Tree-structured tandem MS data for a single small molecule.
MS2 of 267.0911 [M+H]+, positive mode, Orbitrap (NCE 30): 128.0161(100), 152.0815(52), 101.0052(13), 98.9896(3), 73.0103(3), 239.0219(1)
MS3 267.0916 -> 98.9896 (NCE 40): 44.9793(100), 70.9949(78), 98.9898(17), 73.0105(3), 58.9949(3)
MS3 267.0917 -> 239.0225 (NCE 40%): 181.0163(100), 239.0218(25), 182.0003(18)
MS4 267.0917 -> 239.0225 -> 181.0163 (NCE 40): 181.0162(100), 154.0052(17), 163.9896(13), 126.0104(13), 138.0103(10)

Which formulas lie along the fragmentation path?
C11H15N4O2S+ -(C7H12N4O)-> C4H3OS+
{"formula": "C11H14N4O2S", "smiles": "COc1nscc1CN(C)c1nccc(CO)n1", "name": "(2-{[(3-methoxy-1,2-thiazol-4-yl)methyl](methyl)amino}pyrimidin-4-yl)methanol"}
